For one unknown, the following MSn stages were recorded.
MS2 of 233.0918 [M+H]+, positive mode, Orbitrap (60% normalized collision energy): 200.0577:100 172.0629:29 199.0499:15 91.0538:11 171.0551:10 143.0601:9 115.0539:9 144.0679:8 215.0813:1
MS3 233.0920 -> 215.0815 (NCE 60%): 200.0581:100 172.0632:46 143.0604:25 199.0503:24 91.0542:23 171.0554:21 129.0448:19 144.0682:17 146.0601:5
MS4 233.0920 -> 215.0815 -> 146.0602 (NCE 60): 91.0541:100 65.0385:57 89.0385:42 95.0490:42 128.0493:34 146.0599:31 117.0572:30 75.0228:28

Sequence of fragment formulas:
C12H13N2O3+ -(H2O)-> C12H11N2O2+
Question: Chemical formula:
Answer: C12H12N2O3
Question: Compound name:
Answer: 3-(2-methoxyphenyl)-1-methyl-1H-pyrazole-4-carboxylic acid
Question: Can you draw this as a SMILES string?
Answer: COc1ccccc1-c1nn(C)cc1C(=O)O
